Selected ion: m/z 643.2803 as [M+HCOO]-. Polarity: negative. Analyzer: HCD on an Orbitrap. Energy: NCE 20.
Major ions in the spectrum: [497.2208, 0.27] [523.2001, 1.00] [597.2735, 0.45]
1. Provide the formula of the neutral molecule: C31H42N4O6S
2. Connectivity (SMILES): CC(C(=O)NC(C(=O)N1CCCC1c1nc(C(=O)c2cccc(O)c2)cs1)C1CCCCC1)N(C)C(=O)OC(C)(C)C
3. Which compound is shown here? cIAP1 ligand 1
